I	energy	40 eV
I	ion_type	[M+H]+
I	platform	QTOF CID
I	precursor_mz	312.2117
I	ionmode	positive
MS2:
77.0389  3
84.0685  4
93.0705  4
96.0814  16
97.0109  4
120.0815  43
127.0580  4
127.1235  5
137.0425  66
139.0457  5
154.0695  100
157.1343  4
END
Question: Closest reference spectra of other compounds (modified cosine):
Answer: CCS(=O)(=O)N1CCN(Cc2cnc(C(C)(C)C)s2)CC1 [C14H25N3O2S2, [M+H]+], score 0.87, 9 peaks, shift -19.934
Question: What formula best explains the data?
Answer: C16H29N3OS
Question: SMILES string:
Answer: CCC(CO)N1CCN(Cc2cnc(C(C)(C)C)s2)CC1
